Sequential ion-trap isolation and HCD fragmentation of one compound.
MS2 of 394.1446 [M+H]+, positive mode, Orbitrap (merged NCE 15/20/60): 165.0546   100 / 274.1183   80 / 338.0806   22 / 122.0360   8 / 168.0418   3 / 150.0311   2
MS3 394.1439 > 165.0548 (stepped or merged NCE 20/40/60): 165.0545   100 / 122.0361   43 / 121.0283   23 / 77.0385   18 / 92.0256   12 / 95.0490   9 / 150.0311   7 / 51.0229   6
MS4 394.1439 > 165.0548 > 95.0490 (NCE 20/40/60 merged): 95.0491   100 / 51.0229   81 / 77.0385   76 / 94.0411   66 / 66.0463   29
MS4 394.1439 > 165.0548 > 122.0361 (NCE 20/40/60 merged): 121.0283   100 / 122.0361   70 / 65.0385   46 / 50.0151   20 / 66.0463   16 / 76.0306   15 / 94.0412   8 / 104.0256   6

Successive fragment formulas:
C18H24N3O5S+ -(C9H15N3O2S)-> C9H9O3+ -(C3H2O2)-> C6H7O+
C18H24N3O5S+ -(C9H15N3O2S)-> C9H9O3+ -(C2H3O)-> C7H6O2+
Which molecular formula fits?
C18H23N3O5S
Output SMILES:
COc1cccc(C(=O)Nc2c3c(nn2C(C)(C)C)CS(=O)(=O)C3)c1OC
